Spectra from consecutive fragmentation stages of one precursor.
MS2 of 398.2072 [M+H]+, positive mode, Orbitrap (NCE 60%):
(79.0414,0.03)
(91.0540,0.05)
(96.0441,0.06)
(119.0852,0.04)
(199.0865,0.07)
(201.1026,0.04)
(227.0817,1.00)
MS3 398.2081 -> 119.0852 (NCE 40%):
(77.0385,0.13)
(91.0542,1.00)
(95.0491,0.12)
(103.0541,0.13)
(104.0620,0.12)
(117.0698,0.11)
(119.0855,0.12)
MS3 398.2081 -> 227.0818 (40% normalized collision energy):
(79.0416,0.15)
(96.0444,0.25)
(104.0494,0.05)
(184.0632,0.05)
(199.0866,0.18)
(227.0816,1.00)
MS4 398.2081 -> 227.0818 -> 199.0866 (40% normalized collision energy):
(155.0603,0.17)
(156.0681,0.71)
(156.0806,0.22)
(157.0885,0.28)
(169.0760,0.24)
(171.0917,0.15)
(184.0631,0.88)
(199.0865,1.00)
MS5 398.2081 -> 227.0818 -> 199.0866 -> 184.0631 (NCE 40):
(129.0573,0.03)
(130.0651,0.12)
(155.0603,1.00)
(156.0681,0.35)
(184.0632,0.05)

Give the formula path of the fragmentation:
C22H28N3O4+ -(C13H17N3O4)-> C9H11+
C22H28N3O4+ -(C9H17NO2)-> C13H11N2O2+ -(CO)-> C12H11N2O+ -(CH3)-> C11H8N2O+
Q: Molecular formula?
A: C22H27N3O4
Q: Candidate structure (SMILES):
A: Cc1cc(Oc2ccncc2)ccc1NC(=O)NCC12CCC(CO)(CC1)OC2
